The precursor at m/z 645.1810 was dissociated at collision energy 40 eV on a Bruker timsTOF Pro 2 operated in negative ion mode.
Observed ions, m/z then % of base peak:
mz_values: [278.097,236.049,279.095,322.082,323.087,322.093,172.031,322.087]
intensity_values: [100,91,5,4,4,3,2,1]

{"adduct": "[2M-H]-", "neutral_mass": "323.0940", "formula": "C14H17N3O4S"}
